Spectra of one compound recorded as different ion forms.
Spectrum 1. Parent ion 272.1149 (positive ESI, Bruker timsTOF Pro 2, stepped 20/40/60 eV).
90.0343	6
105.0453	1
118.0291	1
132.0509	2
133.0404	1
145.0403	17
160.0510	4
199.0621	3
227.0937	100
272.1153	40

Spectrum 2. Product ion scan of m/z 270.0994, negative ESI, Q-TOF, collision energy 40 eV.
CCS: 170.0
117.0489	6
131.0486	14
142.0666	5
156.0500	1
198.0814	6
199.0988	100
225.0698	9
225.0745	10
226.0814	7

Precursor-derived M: 271.1076 from 272.1149 as [M+H]+; 271.1067 from 270.0994 as [M-H]-.
{"formula": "C13H13N5O2", "fragments": "from the [M-H]- precursor, 199.0988 C11H11N4-", "smiles": "NC(=O)C(=O)Nc1ccc(-c2nc(C3CC3)n[nH]2)cc1", "name": "N'-[4-(3-cyclopropyl-1H-1,2,4-triazol-5-yl)phenyl]ethanediamide"}
